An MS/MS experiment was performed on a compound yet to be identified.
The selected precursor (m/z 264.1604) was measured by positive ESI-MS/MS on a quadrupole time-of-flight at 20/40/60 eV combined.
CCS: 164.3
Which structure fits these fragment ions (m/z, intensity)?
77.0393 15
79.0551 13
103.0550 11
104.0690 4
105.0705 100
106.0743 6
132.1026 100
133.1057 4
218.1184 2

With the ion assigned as [M+H]+, the free molecule has mass 264.1604 - 1.0073 = 263.1531.
For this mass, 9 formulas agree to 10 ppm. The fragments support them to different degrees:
C15H21NO3 +3.7 ppm, 95%
C13H18FN5 -5.7 ppm, 55%
C9H22N5O2P +7.6 ppm, 47%
C12H25NO3S -9.1 ppm, 41%
C8H18FN7O2 +9.6 ppm, 49%
m/z 132.1026 fits C15H21NO3 (as C6H14NO2+) and rules out C13H18FN5.
Taking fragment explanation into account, C15H21NO3 ranks highest (+3.7 ppm; RDBE 6).
Working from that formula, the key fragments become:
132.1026 C6H14NO2+, loss of C9H8O
105.0705 C8H9+, loss of C7H13NO3
103.0550 C8H7+, loss of C7H15NO3
79.0551 C6H7+, loss of C9H15NO3
77.0393 C6H5+, loss of C9H17NO3; phenyl
The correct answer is ethyl 2-[N-ethyl-2-(4-methylphenyl)acetamido]acetate, C15H21NO3, SMILES C(C)OC(=O)CN(CC)C(=O)Cc1ccc(C)cc1.
